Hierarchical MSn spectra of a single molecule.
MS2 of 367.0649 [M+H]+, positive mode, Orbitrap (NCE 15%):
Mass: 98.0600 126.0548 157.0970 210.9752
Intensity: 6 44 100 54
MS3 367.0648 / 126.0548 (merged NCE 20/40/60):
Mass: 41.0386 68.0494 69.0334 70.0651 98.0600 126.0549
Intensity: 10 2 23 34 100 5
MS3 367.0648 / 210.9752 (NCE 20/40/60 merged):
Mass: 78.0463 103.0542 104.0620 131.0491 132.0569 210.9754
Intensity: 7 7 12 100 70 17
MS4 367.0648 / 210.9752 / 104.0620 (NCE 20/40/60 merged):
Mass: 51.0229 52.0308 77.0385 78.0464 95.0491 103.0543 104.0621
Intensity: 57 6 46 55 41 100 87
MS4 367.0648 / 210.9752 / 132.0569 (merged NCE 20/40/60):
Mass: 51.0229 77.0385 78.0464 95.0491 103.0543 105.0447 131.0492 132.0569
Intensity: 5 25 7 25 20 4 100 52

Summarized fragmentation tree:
C16H20BrN2O3+, minus C10H12BrNO gives C6H8NO2+
C16H20BrN2O3+, minus C7H12N2O2 gives C9H8BrO+, minus CBrO gives C8H8+
C16H20BrN2O3+, minus C7H12N2O2 gives C9H8BrO+, minus Br gives C9H8O+
Q: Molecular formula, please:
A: C16H19BrN2O3
Q: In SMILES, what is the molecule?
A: CN(C(=O)CN1CCCC1=O)C1CCOc2ccc(Br)cc21
